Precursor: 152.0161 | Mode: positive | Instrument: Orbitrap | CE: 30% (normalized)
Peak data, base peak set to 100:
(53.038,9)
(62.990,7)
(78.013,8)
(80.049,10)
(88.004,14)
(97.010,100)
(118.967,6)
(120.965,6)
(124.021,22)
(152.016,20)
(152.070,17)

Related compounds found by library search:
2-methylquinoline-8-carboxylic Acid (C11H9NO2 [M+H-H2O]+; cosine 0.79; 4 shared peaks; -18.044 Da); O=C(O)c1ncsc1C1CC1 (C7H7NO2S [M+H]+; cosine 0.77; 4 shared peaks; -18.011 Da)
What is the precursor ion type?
[M+H-H2O]+
Formula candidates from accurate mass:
C7H7NO2S (-2.1 ppm), C5HF2N5 (-3.6 ppm), C4H5F2NO4 (+4.3 ppm)
Best-fit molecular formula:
C7H7NO2S
Formula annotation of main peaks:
124.021 C6H6NS+
What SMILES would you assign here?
O=C(O)c1scnc1C1CC1
